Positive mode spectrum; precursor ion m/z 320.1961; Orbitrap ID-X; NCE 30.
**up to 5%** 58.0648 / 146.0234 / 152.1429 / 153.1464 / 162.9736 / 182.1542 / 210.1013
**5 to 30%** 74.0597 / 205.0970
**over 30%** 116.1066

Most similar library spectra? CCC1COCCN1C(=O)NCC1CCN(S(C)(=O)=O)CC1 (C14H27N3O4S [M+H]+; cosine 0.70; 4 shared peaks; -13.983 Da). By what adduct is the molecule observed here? [M+H]+. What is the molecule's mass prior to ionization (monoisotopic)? 319.1896. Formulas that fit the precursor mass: C12H26ClN7O (+0.3 ppm), C12H25F4N3O2 (+1.7 ppm), C17H25N3O3 (-2.4 ppm), C10H22FN9O2 (+2.4 ppm); 8 CHNOPSFCl formulas within 5 ppm. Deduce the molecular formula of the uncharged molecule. C17H25N3O3. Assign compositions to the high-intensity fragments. 205.0970 C11H13N2O2+, 116.1066 C6H14NO+, 74.0597 C3H8NO+. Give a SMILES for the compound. CCCNC(=O)c1cccc(NC(=O)N2CCOCC(C)C2)c1.
